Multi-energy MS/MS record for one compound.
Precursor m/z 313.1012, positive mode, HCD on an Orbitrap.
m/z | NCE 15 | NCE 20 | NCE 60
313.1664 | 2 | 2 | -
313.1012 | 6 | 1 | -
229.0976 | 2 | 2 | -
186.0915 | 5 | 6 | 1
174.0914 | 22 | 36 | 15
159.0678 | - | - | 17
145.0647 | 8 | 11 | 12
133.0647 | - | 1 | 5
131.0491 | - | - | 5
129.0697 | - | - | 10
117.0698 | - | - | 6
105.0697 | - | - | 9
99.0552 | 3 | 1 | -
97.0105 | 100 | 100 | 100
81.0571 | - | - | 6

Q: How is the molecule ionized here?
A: [M+H-H2O]+
Q: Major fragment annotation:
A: 174.0914 C11H12NO+; 159.0678 C10H9NO+; 145.0647 C10H9O+; 129.0697 C10H9+; 97.0105 C5H5S+
Q: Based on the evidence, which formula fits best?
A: C17H18N2O3S
Q: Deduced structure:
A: c1ccc2oc(C(C)(O)CNC(=O)NCc3cccs3)cc2c1
